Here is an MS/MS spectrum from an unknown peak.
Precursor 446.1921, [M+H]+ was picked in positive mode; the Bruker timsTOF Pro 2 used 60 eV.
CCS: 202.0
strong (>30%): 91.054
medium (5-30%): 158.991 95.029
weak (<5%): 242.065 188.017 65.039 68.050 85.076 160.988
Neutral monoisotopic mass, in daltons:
445.1835
Formula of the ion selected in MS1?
C23H29FN3O3S+
Main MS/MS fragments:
242.065 C11H13FNO2S+; 158.991 C6H4FO2S+; 95.029 C6H4F+; 91.054 C7H7+
Precursor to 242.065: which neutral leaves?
C12H16N2O
Any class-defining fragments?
91.054 = benzyl/tropylium
Anyone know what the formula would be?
C23H28FN3O3S
Please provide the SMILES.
O=C(NC1CCN(Cc2ccccc2)C1)C1CCCN(S(=O)(=O)c2ccc(F)cc2)C1
